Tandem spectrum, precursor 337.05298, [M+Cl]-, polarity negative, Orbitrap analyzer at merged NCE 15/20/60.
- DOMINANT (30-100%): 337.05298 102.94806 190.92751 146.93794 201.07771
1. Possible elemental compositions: C14H14N4O2S (-0.6 ppm), C15H20Cl2O2 (-1.5 ppm), C9H17F3N4S2 (-3.6 ppm), C11H20F2O3S2 (+4.6 ppm); 26 CHNOPSFCl formulas within 5 ppm
2. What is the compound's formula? C14H14N4O2S
3. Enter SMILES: O=C(CC1CSc2nccc(=O)n21)NCc1cccnc1
